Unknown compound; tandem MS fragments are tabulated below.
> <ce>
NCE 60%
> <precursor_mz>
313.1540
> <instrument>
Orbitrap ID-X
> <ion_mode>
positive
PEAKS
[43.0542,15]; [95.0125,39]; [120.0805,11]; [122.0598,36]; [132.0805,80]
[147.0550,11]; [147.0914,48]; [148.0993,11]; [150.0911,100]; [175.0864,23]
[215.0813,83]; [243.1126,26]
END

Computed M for [M+H]+: 313.1540 - 1.0073 = 312.1467
Even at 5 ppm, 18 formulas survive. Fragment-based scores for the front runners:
C13H21ClN6O +0.6 ppm, 92%
C18H20N2O3 -2.1 ppm, 100%
C11H17FN8O2 +2.8 ppm, 100%
Tie-break: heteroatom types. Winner C18H20N2O3 (-2.1 ppm, RDBE 10); runner-up C11H17FN8O2 needs more element kinds.
MS2 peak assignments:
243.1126 C14H15N2O2+, loss of C4H6O
215.0813 C12H11N2O2+, loss of C6H10O
147.0914 C9H11N2+, loss of C9H10O3
132.0805 C9H10N+, loss of C9H11NO3
95.0125 C5H3O2+, loss of C13H18N2O
These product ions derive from CC(C)C(=O)N1CCCc2ccc(NC(=O)c3ccco3)cc21, molecular formula C18H20N2O3.
